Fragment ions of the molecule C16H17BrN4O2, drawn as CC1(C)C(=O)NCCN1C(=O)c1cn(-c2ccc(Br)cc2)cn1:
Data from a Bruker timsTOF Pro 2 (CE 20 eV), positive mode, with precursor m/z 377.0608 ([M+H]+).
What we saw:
{111.092, 122} [C6H11N2+];{112.076, 290} [C6H10NO+];{248.967, 476} [C10H6BrN2O+]
{291.025, 670} [C12H12BrN4+];{292.008, 527} [C12H11BrN3O+];{334.019, 72} [C14H13BrN3O2+]
{349.066, 1000} [C15H18BrN4O+];{359.049, 67} [C16H16BrN4O+];{377.060, 597} [C16H18BrN4O2+]
